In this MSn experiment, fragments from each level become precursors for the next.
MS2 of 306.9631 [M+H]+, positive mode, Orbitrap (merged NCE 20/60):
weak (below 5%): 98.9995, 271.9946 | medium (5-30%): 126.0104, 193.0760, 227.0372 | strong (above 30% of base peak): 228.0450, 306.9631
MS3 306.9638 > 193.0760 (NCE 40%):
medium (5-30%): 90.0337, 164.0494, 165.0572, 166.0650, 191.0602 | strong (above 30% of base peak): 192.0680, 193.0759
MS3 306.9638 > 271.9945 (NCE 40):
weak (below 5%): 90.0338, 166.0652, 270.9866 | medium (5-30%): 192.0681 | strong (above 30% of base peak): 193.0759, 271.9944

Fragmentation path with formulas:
C13H9BrClN2+ -(BrCl)-> C13H9N2+
C13H9BrClN2+ -(Cl)-> C13H9BrN2+
Q: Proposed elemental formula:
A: C13H8BrClN2
Q: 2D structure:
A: c12ccc(Cl)cc1[nH]c(-c1cccc(Br)c1)n2
